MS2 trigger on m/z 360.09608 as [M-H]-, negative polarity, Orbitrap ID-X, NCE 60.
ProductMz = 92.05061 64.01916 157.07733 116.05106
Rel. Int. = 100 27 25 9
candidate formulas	C18H14F3N3O2 (-1.3 ppm), C11H11F4N9O (+3.0 ppm), C11H20FNO11 (+3.6 ppm), C12H19ClF3N3O4 (+4.8 ppm); 49 CHNOPSFCl formulas within 5 ppm
formula	C18H14F3N3O2
fragments	157.07733 C10H9N2-, 92.05061 C6H6N-, 64.01916 C4H2N-
groups	amide, benzene ring, pyrazole, aryl fluoride
smiles	Cc1cc(C(=O)Nc2ccc(OC(F)F)c(F)c2)nn1-c1ccccc1
name	N-[4-(difluoromethoxy)-3-fluorophenyl]-5-methyl-1-phenyl-1H-pyrazole-3-carboxamide
